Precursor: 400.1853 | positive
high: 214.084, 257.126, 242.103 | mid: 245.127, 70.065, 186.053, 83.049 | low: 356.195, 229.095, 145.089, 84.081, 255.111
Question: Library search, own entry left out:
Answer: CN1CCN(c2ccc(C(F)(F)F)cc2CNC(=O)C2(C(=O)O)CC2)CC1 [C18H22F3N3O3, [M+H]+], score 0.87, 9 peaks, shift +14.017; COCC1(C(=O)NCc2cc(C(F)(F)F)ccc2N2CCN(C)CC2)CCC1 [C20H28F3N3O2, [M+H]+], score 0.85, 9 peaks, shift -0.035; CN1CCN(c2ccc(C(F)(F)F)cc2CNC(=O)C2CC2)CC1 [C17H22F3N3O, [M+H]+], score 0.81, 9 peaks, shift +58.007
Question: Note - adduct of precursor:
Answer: [M+H]+
Question: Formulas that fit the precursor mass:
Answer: C19H24F3N3O3 (+2.6 ppm), C13H26F5N3O5 (-3.1 ppm), C16H33NO6S2 (+7.8 ppm); 93 CHNOPSFCl formulas within 10 ppm
Question: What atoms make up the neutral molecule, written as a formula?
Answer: C19H24F3N3O3
Question: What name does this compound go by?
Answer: 1-({[2-(4-methylpiperazin-1-yl)-5-(trifluoromethyl)phenyl]methyl}carbamoyl)cyclobutane-1-carboxylic acid
Question: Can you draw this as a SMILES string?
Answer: CN1CCN(c2ccc(C(F)(F)F)cc2CNC(=O)C2(C(=O)O)CCC2)CC1
Question: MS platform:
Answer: Bruker timsTOF Pro 2
Question: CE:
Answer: 40 eV
Question: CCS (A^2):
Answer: 187.6
